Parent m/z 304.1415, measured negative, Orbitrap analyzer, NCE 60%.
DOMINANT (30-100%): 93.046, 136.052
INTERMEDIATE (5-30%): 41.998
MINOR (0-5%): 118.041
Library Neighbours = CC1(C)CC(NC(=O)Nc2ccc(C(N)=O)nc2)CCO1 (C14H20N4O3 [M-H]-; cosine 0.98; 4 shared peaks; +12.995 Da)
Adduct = [M-H]-
Neutral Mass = 305.1488
Candidate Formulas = C14H19N5O3 (0.0 ppm), C14H27NO2S2 (+1.5 ppm), C11H23ClF3N3O (+2.0 ppm), C9H22F3N5OS (-3.1 ppm); 10 CHNOPSFCl formulas within 5 ppm
Formula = C14H19N5O3
Rdbe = 8
Smiles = CCC(=O)N1CCC(NC(=O)Nc2ccc(C(N)=O)nc2)C1
